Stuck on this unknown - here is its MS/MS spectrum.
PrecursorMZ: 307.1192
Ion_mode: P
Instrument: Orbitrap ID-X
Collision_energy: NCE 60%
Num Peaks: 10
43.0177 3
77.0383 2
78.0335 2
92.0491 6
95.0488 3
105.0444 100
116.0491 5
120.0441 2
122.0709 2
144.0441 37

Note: [M+H]+ assumed; M = 307.1192 - 1.0073 = 306.1119 Da.
For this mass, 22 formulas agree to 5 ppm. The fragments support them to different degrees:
C8H16FN8O2P +0.4 ppm, 100%
C17H14N4O2 +0.8 ppm, 100%
C14H15FN4O3 -2.9 ppm, 100%
Tied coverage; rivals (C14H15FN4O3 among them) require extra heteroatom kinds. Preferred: C17H14N4O2, +0.8 ppm, RDBE 13.
Given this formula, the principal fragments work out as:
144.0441 C9H6NO+, loss of C8H9N3O
116.0491 C8H6N+, loss of C9H9N3O2
105.0444 C6H5N2+, loss of C11H10N2O2
Suggested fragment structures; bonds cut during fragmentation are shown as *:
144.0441 *c1onc(-c2ccccc2)c1*
105.0444 *N=Cc1ccncc1
Confirmed: Cc1onc(-c2ccccc2)c1C(=O)NN=Cc1ccncc1 (C17H14N4O2).
